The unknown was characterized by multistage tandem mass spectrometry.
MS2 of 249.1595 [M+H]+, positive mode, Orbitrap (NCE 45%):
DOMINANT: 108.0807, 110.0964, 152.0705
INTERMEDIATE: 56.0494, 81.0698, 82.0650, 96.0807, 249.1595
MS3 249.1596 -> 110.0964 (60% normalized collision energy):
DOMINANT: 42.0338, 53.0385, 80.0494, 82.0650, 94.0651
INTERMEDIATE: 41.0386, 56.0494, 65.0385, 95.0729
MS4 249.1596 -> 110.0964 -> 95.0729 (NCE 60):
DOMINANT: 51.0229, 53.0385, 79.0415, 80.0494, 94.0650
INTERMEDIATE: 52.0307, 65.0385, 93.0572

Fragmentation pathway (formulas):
C14H21N2O2+ -(C7H9NO2)-> C7H12N+ -(CH3)-> C6H9N+
Q: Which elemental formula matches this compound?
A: C14H20N2O2
Q: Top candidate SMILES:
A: Cc1cc(C(=O)O)c(C)n1C1CN2CCC1CC2
